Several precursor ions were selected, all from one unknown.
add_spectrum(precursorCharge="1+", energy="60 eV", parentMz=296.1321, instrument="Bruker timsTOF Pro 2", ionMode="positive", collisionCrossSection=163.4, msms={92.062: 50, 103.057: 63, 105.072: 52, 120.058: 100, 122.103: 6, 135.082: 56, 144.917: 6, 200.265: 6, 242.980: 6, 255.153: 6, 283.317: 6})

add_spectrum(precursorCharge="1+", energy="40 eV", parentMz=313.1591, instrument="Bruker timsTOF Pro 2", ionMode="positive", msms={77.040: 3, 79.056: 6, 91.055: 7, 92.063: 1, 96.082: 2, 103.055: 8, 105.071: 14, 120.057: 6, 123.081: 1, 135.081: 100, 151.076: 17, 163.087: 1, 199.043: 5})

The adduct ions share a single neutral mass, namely 312.1514 from 296.1321 as [M+H-NH3]+; 312.1518 from 313.1591 as [M+H]+.
What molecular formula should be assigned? C15H24N2O3S. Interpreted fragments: from the [M+H]+ precursor, 135.081 C9H11O+, 105.071 C8H9+, 103.055 C8H7+, 91.055 C7H7+, 79.056 C6H7+. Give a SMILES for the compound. COc1cc(C)c(S(=O)(=O)N2CCC(CN)CC2)cc1C.
